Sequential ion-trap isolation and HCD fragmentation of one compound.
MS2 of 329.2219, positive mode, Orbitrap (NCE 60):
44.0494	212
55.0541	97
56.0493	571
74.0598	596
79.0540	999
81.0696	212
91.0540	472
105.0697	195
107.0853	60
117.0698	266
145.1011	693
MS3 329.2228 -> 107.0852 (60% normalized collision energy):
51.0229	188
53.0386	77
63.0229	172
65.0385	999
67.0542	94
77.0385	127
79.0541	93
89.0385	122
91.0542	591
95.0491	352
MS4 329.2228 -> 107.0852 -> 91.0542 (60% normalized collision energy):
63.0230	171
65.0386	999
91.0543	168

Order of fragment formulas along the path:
C20H29N2O2+ -(C12H18N2O2)-> C8H11+ -(CH4)-> C7H7+
Question: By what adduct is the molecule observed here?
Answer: [M+H]+
Question: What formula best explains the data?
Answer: C20H28N2O2
Question: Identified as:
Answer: 1-(2-cyclopropyloxan-4-yl)-3-(3,3-dimethyl-2,3-dihydro-1H-inden-1-yl)urea
Question: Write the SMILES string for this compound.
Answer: CC1(C)CC(NC(=O)NC2CCOC(C3CC3)C2)c2ccccc21
